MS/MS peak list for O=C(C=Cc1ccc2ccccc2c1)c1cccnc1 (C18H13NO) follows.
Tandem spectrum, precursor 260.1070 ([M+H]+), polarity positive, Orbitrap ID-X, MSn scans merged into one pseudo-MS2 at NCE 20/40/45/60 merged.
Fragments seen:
strong (>30%): 260.1077 80.0495
medium (5-30%): 153.0701 132.0445 242.0969 152.0622 181.0651 241.0890 106.0289 96.0445 78.0339 104.0496 51.0230 189.0702 240.0812
weak (<5%): 213.0702
